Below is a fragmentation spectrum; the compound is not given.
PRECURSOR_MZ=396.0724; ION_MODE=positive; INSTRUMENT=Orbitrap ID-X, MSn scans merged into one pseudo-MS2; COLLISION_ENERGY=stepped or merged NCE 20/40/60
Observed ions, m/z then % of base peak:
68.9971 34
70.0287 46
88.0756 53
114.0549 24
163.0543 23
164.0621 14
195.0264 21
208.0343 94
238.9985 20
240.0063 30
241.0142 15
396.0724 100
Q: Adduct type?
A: [M+H]+
Q: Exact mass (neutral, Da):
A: 395.0650
Q: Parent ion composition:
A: C21H18NO3S2+
Q: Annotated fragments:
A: 88.0756 C4H10NO+; 70.0287 C3H4NO+
Q: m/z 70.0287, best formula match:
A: C3H4NO+
Q: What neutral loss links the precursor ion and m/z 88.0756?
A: C17H8O2S2
Q: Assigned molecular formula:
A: C21H17NO3S2
Q: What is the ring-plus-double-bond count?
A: 14
Q: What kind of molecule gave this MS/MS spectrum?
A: 1,4-benzodithiins
Q: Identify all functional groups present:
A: benzene ring, morpholine
Q: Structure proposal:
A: c1(=O)cc(-c2cccc3c2Sc2ccccc2S3)oc(N2CCOCC2)c1
